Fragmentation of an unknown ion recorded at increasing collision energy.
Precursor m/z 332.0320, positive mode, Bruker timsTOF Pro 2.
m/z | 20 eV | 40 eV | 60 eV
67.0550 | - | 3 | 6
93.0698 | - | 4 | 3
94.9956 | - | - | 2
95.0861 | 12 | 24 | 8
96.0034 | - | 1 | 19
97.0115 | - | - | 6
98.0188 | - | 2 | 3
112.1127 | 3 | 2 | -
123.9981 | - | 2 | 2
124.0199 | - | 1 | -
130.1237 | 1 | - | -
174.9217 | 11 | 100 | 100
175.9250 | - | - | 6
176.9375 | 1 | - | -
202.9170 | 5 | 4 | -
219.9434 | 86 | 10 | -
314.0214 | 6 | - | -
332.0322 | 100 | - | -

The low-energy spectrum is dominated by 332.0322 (C13H19BrNO2S+), the high-energy spectrum by 174.9217 (C5H4BrS+).
ADDUCT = [M+H]+
FRAGMENTS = 219.9434 C6H7BrNOS+, 174.9217 C5H4BrS+, 96.0034 C5H4S+, 95.0861 C7H11+
FORMULA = C13H18BrNO2S
SMILES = O=C(Cc1cscc1Br)NC1CCC(CO)CC1
